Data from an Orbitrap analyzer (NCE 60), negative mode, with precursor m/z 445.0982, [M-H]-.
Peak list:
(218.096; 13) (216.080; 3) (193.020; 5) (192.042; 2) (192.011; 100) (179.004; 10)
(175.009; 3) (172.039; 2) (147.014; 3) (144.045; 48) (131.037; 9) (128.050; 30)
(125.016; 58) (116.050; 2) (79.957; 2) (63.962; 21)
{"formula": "C22H23ClN2O4S", "precursor_ion": "C22H22ClN2O4S-", "rdbe": "12", "smiles": "O=C(Cn1cc(S(=O)(=O)Cc2ccccc2Cl)c2ccccc21)NCC1CCCO1"}
